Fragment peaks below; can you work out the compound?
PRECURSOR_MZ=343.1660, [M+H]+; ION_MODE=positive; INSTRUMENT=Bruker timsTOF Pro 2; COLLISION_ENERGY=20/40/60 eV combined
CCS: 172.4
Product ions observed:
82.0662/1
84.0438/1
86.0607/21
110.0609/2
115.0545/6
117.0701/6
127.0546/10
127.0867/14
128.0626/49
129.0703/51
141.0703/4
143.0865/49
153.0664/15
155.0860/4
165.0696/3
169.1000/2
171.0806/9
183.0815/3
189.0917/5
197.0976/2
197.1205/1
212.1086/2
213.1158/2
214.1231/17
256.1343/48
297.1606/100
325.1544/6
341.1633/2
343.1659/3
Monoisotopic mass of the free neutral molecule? 342.1580
Give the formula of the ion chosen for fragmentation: C19H23N2O4+
Label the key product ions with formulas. 297.1606 C18H21N2O2+, 214.1231 C14H16NO+, 153.0664 C7H9N2O2+, 143.0865 C11H11+, 129.0703 C10H9+, 128.0626 C10H8+, 127.0867 C6H11N2O+, 86.0607 C4H8NO+
Annotation, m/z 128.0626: C10H8+
List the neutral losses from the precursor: CH2O2 (formic acid (or H2O + CO)) to 297.1606
Formula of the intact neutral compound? C19H22N2O4
Total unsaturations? 10
List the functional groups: carboxylic acid; amide; benzene ring
Enter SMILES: Cc1noc(C)c1N(C)C(=O)CC1(C(=O)O)CCCc2ccccc21
